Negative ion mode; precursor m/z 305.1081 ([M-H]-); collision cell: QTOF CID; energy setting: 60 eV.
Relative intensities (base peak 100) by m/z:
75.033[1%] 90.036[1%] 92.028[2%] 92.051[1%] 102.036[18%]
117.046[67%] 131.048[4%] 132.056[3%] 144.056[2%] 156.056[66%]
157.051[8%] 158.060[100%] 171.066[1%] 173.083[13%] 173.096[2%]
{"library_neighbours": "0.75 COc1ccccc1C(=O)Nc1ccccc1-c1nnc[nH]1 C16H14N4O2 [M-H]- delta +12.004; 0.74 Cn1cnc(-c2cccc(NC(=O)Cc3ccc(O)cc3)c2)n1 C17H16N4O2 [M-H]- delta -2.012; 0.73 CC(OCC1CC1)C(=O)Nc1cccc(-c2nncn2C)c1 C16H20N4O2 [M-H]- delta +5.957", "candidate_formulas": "C14H18N4O2S (+1.1 ppm), C13H20ClFN2O3 (+2.4 ppm), C10H14N10S (+9.8 ppm); 43 CHNOPSFCl formulas within 10 ppm", "formula": "C14H18N4O2S", "fragments": "173.083 C9H9N4-; 157.051 C8H5N4-; 156.056 C9H6N3-", "name": "1-cyclobutyl-N-[2-(4-methyl-4H-1,2,4-triazol-3-yl)phenyl]methanesulfonamide", "smiles": "c1nnc(-c2ccccc2NS(=O)(=O)CC2CCC2)n1C"}
